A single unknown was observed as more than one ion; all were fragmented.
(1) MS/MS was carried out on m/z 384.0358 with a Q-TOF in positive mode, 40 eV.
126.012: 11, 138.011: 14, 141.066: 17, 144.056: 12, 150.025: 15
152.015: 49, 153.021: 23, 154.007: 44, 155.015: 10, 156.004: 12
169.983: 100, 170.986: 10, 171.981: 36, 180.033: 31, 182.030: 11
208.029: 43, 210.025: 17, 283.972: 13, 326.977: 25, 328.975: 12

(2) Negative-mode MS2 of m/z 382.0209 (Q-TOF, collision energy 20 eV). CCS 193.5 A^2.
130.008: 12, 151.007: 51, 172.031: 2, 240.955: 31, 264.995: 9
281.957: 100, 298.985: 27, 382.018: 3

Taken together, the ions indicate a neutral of 383.0285 from 384.0358 as [M+H]+; 383.0282 from 382.0209 as [M-H]-.
Question: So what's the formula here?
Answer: C14H14ClN5O2S2
Question: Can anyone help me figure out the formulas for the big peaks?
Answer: from the [M-H]- precursor, 298.985 C10H8ClN4OS2-; 281.957 C10H5ClN3OS2-
Question: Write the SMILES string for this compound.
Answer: C=CCNC(=O)NC(=O)CSc1nnc(Nc2ccccc2Cl)s1
